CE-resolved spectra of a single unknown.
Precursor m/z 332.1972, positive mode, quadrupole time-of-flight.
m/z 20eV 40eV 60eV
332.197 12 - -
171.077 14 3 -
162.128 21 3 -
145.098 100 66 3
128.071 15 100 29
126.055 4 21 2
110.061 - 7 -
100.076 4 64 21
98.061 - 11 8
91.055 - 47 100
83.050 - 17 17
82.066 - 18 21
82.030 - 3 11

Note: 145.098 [C6H13N2O2+] is the top peak at low CE, replaced by 91.055 [C7H7+] once the energy is high.
Q: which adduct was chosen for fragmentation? [M+H]+
Product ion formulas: 171.077 C7H11N2O3+, 162.128 C11H16N+, 145.098 C6H13N2O2+, 128.071 C6H10NO2+, 126.055 C6H8NO2+, 100.076 C5H10NO+, 98.061 C5H8NO+, 91.055 C7H7+
So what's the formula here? C18H25N3O3
Molecular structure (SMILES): NC(=O)C1CCC(CNC(=O)NC2CCCC2c2ccccc2)O1
